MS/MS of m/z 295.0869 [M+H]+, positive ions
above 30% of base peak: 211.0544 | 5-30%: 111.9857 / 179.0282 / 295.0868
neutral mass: 294.0787
formula: C12H14N4O3S
fragments: 211.0544 C9H11N2O2S+, 179.0282 C8H7N2OS+, 111.9857 C4H2NOS+
smiles: COC1CC(c2nc(C)no2)N(C(=O)c2cscn2)C1
instrument: Bruker timsTOF Pro 2
collision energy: 20 eV
ccs: 161.9
